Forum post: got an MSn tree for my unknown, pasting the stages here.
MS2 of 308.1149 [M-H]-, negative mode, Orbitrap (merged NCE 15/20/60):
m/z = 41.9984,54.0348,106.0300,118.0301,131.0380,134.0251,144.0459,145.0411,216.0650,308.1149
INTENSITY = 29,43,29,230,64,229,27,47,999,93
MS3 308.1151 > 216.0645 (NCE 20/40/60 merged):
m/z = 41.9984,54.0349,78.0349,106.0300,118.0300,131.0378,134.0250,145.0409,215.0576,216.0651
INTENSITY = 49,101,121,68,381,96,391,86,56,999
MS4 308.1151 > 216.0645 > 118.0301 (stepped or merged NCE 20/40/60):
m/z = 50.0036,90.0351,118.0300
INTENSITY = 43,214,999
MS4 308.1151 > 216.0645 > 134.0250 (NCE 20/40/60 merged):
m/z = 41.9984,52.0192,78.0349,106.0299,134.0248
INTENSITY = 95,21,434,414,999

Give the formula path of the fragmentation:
C16H14N5O2- -(C6H6N)-> C10H8N4O2- -(C3H4N3O)-> C7H4NO-
C16H14N5O2- -(C6H6N)-> C10H8N4O2- -(C3H4N3)-> C7H4NO2-
FORMULA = C16H15N5O2
SMILES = Cn1nncc1C(=O)Nc1ccc(OCc2ccncc2)cc1
